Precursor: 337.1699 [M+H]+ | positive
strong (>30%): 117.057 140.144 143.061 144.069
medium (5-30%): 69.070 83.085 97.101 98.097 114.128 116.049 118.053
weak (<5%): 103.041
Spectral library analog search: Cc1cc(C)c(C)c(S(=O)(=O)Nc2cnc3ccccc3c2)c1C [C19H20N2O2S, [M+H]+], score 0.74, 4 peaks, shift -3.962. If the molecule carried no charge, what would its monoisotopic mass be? 336.1620. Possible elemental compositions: C16H24N4O2S (+1.9 ppm), C11H25ClN8S (+4.4 ppm), C9H21FN10OS (+6.5 ppm); 43 CHNOPSFCl formulas within 10 ppm. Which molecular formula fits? C16H24N4O2S. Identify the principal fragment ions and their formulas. 144.069 C9H8N2+, 143.061 C9H7N2+, 140.144 C9H18N+, 116.049 C8H6N+, 69.070 C5H9+. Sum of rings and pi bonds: 7. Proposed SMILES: CC1CC(C)CN(CCNc2ccc(S(N)(=O)=O)cc2C#N)C1. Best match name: 3-cyano-4-{[2-(3,5-dimethylpiperidin-1-yl)ethyl]amino}benzene-1-sulfonamide. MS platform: Bruker timsTOF Pro 2. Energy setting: 60 eV. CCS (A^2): 184.1.
